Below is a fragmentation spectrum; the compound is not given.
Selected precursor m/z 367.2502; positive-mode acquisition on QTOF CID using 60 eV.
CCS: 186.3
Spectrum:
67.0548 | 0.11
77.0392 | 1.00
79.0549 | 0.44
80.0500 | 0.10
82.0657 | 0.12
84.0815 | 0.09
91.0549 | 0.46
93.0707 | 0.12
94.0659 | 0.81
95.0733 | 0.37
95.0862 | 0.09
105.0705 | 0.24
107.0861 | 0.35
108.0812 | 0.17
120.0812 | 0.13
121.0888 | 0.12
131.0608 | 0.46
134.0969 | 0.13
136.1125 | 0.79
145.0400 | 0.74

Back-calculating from [M+H]+, 367.2502 - 1.0073 yields a neutral mass of 366.2429 Da.
Mass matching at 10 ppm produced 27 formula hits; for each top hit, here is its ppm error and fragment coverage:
C19H31FN4O2 -0.5 ppm, 89%
C22H30N4O +2.6 ppm, 100%
C15H27FN10 +6.8 ppm, 89%
Top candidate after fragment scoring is C22H30N4O at +2.6 ppm with RDBE 10.
Which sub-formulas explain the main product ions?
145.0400 C8H5N2O+, loss of C14H26N2
136.1125 C9H14N+, loss of C13H17N3O
131.0608 C8H7N2+, loss of C14H24N2O
94.0659 C6H8N+, loss of C16H23N3O
77.0392 C6H5+, loss of C16H26N4O; phenyl
Structural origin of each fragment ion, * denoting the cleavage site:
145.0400 *c1nc(-c2ccccc2)no1
94.0659 *C(*)CN(C)C1CC1
77.0392 *c1ccccc1
Confirmed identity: N-methyl-N-({6-[2-(3-phenyl-1,2,4-oxadiazol-5-yl)ethyl]-6-azaspiro[2.5]octan-1-yl}methyl)cyclopropanamine, C22H30N4O, C1(CN(C)C2CC2)CC12CCN(CCc1nc(-c3ccccc3)no1)CC2
